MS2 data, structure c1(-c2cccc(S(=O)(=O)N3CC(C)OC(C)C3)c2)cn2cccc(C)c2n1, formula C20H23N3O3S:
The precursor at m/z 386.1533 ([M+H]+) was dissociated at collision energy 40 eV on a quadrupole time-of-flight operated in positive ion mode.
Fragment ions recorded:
strong (>30%): 207.093 [C14H11N2+] 208.101 386.155 [C20H24N3O3S+]
medium (5-30%): 273.071 [C14H13N2O2S+] 289.065
weak (<5%): 255.059 [C14H11N2OS+]
CCS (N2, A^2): 201.8
